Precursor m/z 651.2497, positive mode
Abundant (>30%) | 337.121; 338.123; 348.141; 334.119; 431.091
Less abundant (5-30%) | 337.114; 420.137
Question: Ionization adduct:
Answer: [2M+Na]+
Question: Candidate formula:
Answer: C14H22N2O4S
Question: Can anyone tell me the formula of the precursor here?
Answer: C28H44N4NaO8S2+
Question: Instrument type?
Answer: Bruker timsTOF Pro 2
Question: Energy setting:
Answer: 20 eV
Question: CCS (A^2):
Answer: 236.4
